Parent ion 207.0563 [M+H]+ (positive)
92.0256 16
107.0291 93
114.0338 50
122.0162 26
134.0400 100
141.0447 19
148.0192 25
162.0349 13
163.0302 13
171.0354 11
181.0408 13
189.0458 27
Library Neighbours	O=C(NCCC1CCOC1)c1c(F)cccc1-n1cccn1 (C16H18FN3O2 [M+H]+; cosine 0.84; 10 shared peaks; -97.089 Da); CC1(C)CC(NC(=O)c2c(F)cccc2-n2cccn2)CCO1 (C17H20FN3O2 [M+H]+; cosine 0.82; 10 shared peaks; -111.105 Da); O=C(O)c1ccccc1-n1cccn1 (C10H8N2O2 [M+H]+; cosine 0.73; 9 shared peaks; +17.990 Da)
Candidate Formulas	C10H7FN2O2 (-0.6 ppm), C12H11ClO (-4.0 ppm), C13H6N2O (+4.9 ppm); 6 CHNOPSFCl formulas within 5 ppm
Formula	C10H7FN2O2
Neutral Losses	H2O (water) to 189.0458
Smiles	c1(C(=O)O)c(F)cccc1-n1cccn1
Instrument	Orbitrap ID-X
Collision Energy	NCE 60%
